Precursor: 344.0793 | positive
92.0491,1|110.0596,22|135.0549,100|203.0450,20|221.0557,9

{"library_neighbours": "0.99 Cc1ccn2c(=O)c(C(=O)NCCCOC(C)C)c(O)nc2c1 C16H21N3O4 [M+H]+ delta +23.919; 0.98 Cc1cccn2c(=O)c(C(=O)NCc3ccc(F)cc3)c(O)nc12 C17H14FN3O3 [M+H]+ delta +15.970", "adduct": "[M+H]+", "formula": "C17H14ClN3O3", "fragments": "203.0450 C10H7N2O3+; 135.0549 C7H7N2O+", "smiles": "Cc1ccn2c(=O)c(C(=O)NCc3ccccc3Cl)c(O)nc2c1", "instrument": "Orbitrap ID-X", "collision_energy": "60% (normalized)"}
